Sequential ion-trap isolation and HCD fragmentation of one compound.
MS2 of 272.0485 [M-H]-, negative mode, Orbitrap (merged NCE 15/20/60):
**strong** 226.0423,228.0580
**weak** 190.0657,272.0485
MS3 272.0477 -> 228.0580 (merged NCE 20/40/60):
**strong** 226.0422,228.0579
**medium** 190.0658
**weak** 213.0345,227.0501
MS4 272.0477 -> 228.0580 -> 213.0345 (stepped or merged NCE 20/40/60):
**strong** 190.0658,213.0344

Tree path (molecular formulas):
C15H11ClNO2- -(CO2)-> C14H11ClN- -(CH3)-> C13H8ClN-
{"formula": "C15H12ClNO2", "smiles": "CC(C(=O)O)c1ccc2c(c1)[nH]c1ccc(Cl)cc12", "name": "carprofen"}
